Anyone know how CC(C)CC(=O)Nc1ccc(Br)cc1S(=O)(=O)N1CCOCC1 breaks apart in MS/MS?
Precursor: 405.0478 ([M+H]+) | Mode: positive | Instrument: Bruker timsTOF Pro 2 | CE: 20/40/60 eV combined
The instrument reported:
70.0654 : 8 = C4H8N+,
85.0657 : 58 = C5H9O+,
86.0581 : 4 = C4H8NO+,
88.0761 : 100 = C4H10NO+,
169.9571 : 11,
169.9617 : 15,
178.1091 : 5,
317.9771 : 60,
317.9836 : 36,
317.9876 : 13,
319.9776 : 90,
320.9880 : 49,
322.9895 : 7,
322.9940 : 14
Ion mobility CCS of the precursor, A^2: 178.9
